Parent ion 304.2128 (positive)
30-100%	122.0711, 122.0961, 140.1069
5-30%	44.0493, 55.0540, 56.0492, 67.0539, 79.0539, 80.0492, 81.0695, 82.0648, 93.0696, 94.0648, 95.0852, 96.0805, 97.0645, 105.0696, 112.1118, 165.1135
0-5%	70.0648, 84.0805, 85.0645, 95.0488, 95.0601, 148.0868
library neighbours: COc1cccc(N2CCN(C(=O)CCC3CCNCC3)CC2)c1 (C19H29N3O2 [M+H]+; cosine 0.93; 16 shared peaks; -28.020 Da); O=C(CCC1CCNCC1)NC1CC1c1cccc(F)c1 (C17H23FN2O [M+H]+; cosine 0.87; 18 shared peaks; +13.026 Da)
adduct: [M+H]+
neutral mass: 303.2059
candidate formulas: C16H33NS2 (+0.3 ppm), C16H25N5O (-1.3 ppm), C11H25F4N5 (+3.0 ppm), C15H29NO5 (+3.1 ppm)
formula: C16H25N5O
fragments: 165.1135 C8H13N4+; 140.1069 C8H14NO+; 122.0961 C8H12N+; 122.0711 C6H8N3+; 96.0805 C6H10N+; 95.0852 C7H11+; 93.0696 C7H9+; 56.0492 C3H6N+
smiles: O=C(CCC1CCNCC1)N1CCN(c2cnccn2)CC1
instrument: Orbitrap ID-X
collision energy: NCE 60%
